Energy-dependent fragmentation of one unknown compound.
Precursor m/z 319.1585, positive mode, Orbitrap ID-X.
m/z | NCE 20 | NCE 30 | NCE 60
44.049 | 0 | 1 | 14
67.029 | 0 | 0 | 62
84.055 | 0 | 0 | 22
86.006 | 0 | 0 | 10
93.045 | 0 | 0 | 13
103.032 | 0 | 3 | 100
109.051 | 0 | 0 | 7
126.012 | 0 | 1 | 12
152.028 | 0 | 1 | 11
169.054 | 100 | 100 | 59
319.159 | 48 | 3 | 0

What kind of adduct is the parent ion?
[M+H]+
What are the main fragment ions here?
169.054 C6H9N4S+, 152.028 C6H6N3S+, 126.012 C4H4N3S+
What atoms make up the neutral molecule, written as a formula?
C16H22N4OS
SMILES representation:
Cc1ccc(C(C)C)c(OCCSc2nc(N)cc(N)n2)c1
